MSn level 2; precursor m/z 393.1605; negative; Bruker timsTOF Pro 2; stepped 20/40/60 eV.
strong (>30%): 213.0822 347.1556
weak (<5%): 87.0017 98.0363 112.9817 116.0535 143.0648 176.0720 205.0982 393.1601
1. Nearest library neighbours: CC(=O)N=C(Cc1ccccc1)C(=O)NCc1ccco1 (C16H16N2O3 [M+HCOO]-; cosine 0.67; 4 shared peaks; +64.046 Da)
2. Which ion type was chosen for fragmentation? [M+HCOO]-
3. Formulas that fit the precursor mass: C17H24N4O2S (+0.9 ppm), C13H27ClF2N2O4 (-1.3 ppm), C16H26ClF5 (-5.8 ppm), C16H29Cl2F3 (+7.1 ppm), C12H22ClFN8O (+9.7 ppm); 56 CHNOPSFCl formulas within 10 ppm
4. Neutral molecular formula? C17H24N4O2S
5. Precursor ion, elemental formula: C18H25N4O4S-
6. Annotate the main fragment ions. 347.1556 C17H23N4O2S-, 213.0822 C8H13N4OS-, 176.0720 C10H10NO2-
7. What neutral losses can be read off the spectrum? CH2O2 (formic acid from the adduct) to 347.1556
8. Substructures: alcohol; urea; benzene ring
9. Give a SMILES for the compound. CC(C)(C)c1nnc(CNC(=O)NC(CO)Cc2ccccc2)s1
